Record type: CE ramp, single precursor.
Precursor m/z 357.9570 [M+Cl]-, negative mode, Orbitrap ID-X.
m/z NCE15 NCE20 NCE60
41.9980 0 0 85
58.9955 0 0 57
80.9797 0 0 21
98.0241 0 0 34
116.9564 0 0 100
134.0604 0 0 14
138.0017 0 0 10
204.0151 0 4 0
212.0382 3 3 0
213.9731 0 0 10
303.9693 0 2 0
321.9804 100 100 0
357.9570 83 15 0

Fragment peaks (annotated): 321.9804 C11H13ClNO2S3-, 98.0241 C4H4NO2-, 58.9955 C2H3S-, 41.9980 CNO-
Molecular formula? C11H14ClNO2S3
Structure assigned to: 5-Chloro-N-[(6-hydroxy-1,4-dithiepan-6-yl)methyl]thiophene-2-carboxamide
Write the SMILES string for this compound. O=C(NCC1(O)CSCCSC1)c1ccc(Cl)s1
